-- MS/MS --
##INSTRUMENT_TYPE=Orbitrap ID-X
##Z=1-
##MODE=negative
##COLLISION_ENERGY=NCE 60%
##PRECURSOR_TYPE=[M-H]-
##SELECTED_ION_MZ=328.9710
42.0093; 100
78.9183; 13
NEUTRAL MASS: 329.9786
FORMULA: C10H11BrN4O2S
DIAGNOSTIC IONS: 78.9183 = bromide
SMILES: CC(c1nnnn1C)S(=O)(=O)c1ccc(Br)cc1
